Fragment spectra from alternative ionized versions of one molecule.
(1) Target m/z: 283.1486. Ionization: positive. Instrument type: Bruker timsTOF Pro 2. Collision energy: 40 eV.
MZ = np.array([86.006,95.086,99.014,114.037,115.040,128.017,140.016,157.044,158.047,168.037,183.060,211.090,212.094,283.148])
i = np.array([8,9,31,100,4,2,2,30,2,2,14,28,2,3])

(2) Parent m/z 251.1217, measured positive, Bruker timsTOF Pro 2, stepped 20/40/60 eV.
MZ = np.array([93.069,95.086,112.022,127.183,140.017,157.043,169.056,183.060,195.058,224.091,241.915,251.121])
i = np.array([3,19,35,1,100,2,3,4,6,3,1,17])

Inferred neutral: 282.1413 from 283.1486 as [M+H]+; 282.1406 from 251.1217 as [M+H-CH3OH]+
1. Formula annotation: C14H22N2O2S
2. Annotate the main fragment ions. from the [M+H-CH3OH]+ precursor, 195.058 C9H11N2OS+; 183.060 C8H11N2OS+; 140.017 C6H6NOS+; 112.022 C5H6NS+; 95.086 C7H11+
3. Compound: 2-ethyl-N-(3-methoxy-2,2,3-trimethylcyclobutyl)-1,3-thiazole-5-carboxamide
4. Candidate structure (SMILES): CCc1ncc(C(=O)NC2CC(C)(OC)C2(C)C)s1
